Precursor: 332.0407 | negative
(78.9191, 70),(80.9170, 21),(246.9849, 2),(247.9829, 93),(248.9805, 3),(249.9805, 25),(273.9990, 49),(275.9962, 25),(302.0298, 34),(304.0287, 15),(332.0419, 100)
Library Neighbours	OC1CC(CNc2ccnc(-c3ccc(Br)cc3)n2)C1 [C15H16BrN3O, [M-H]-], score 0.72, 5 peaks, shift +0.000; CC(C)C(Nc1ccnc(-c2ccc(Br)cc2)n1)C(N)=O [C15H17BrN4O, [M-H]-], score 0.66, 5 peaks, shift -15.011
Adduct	[M-H]-
Formula	C15H16BrN3O
Precursor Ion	C15H15BrN3O-
Groups	alcohol, benzene ring, pyrimidine, aryl bromide
Smiles	c1(Br)ccc(-c2nccc(NC3CC(CO)C3)n2)cc1
Instrument	Bruker timsTOF Pro 2
Collision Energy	stepped 20/40/60 eV
Ccs	171.8
